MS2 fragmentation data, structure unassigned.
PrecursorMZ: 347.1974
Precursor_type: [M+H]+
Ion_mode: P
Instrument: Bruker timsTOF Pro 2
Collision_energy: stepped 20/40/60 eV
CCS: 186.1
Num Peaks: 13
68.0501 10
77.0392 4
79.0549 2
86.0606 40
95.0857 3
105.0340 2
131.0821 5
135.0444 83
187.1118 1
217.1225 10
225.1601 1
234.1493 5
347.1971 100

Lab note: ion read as [M+H]+, so M = 347.1974 - 1.0073 = 346.1901 Da.
Even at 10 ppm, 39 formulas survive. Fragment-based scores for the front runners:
C12H26N8O2S +0.5 ppm, 99%
C19H26N2O4 +2.5 ppm, 100%
C12H23FN8O3 +7.0 ppm, 100%
C14H24F2N6O2 -8.0 ppm, 100%
Equal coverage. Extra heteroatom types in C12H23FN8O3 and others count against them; C19H26N2O4 stands (+2.5 ppm, RDBE 8).
Diagnostic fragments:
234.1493 C14H20NO2+, loss of C5H7NO2
217.1225 C14H17O2+, loss of C5H10N2O2
135.0444 C8H7O2+, loss of C11H20N2O2
131.0821 C5H11N2O2+, loss of C14H16O2
86.0606 C4H8NO+, loss of C15H19NO3
77.0392 C6H5+, loss of C13H22N2O4; phenyl
68.0501 C4H6N+, loss of C15H21NO4
Suggested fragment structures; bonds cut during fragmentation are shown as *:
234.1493 *NCC1(c2ccc3c(c2)OCO3)CCCCC1
217.1225 *CC1(c2ccc3c(c2)OCO3)CCCCC1
131.0821 *NC(=O)C1CC(O)CN1
86.0606 *C1CC(O)CN1
All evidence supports C19H26N2O4 with the connectivity O=C(NCC1(c2ccc3c(c2)OCO3)CCCCC1)C1CC(O)CN1.
